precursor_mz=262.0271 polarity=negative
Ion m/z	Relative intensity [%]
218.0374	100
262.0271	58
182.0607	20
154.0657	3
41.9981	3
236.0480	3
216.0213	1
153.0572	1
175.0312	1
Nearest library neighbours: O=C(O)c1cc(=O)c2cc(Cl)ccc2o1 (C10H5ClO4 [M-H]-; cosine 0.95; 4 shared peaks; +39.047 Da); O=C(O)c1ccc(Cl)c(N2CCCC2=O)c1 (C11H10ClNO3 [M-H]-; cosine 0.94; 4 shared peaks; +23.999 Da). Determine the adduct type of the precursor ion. [M-H]-. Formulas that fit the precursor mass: C9H8F3N3OS (+1.4 ppm), C13H10ClNO3 (-2.1 ppm), C14H5N3O3 (+4.9 ppm); 16 CHNOPSFCl formulas within 5 ppm. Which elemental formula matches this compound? C13H10ClNO3. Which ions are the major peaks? 218.0374 C12H9ClNO-; 182.0607 C12H8NO-; 154.0657 C11H8N-; 41.9981 CNO-. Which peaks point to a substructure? 41.9981 = cyanate. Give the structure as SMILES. C(c1ccccc1Cl)n1cc(C(=O)O)ccc1=O. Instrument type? Orbitrap ID-X. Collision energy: NCE 20/30/60 merged.
